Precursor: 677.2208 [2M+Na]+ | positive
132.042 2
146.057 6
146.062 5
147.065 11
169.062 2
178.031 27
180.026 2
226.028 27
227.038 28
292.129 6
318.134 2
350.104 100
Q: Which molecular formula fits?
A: C16H17N5OS
Q: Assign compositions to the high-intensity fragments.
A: 178.031 C7H9NNaOS+, 146.057 C7H9NNaO+
Q: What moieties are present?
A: lactam, thioether, benzene ring, imidazole
Q: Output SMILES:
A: Cn1c2ccccc2n2c(SC3CCN(C4CC4)C3=O)nnc12
Q: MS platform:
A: Bruker timsTOF Pro 2
Q: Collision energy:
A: 60 eV
Q: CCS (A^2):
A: 249.3
